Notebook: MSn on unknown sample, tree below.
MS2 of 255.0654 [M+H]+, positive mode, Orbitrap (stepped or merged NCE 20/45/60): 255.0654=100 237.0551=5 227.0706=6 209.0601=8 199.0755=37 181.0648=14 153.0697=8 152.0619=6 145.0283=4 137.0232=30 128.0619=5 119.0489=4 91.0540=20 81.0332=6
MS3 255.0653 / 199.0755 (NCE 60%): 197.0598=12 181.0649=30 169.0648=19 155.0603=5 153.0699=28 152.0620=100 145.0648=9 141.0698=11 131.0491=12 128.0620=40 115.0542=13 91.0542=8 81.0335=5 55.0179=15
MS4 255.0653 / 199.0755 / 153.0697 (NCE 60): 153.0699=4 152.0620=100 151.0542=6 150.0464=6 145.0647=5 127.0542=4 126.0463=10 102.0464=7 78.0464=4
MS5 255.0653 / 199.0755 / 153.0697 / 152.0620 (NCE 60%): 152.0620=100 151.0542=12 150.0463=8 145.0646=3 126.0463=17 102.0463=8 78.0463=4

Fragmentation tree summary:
C15H11O4+, minus C2O2 gives C13H11O2+, minus CH2O2 gives C12H9+, minus H gives C12H8+
Formula: C15H10O4
Class: Phenylpropanoids and polyketides / Aurone flavonoids
Smiles: O=C1C(=Cc2ccc(O)cc2)Oc2cc(O)ccc21
Name: Hispidol
Main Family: Fabaceae
